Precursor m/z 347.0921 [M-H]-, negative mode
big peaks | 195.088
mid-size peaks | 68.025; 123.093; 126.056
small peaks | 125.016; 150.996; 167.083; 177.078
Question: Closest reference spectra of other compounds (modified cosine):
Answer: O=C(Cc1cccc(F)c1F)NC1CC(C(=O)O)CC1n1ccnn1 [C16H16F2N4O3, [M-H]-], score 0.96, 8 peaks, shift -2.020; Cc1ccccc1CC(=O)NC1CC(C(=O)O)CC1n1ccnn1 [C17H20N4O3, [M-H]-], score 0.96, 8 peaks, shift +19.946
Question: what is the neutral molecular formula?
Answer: C16H17ClN4O3
Question: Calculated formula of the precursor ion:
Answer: C16H16ClN4O3-
Question: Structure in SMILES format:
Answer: O=C(Cc1ccc(Cl)cc1)NC1CC(C(=O)O)CC1n1ccnn1
Question: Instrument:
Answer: Bruker timsTOF Pro 2
Question: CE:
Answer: 40 eV
Question: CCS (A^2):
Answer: 178.2
